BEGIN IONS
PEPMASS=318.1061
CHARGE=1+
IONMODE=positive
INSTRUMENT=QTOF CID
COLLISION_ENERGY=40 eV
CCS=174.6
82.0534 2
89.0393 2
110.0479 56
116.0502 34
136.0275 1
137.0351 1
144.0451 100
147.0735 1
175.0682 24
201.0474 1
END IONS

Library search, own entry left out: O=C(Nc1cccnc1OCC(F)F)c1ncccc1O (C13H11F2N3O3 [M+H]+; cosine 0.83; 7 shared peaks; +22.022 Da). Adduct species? [M+H]+. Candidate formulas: C16H13F2N3O2 (+3.9 ppm), C21H16ClN (+5.3 ppm), C11H11F4N7 (-7.5 ppm); 52 CHNOPSFCl formulas within 10 ppm. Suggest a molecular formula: C16H13F2N3O2. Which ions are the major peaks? 175.0682 C7H9F2N2O+, 110.0479 C5H6N2O+. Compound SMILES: O=C(Nc1cccnc1OCC(F)F)c1cccc2cc[nH]c12. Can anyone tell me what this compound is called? N-[2-(2,2-difluoroethoxy)pyridin-3-yl]-1H-indole-7-carboxamide.
